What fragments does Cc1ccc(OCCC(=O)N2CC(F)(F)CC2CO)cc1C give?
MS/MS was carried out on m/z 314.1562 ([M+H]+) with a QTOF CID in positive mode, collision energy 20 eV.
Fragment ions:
314.157 (66) C16H22F2NO3+ | 192.084 (52) C8H12F2NO2+ | 177.092 (100) | 138.073 (100) C5H10F2NO+ | 135.081 (20) |
120.063 (31) C5H8F2N+
CCS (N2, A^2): 171.9
